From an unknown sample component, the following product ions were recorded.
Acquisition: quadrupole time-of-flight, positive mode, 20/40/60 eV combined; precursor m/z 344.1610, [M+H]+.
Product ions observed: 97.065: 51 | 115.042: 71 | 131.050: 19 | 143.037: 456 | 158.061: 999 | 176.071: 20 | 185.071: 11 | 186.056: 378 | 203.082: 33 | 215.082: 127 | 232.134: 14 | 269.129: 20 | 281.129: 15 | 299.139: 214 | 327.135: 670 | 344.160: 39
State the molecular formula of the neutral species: C18H21N3O4. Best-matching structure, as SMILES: COc1nc(C(=O)NCC2(C(N)=O)CCOCC2)cc2ccccc12.
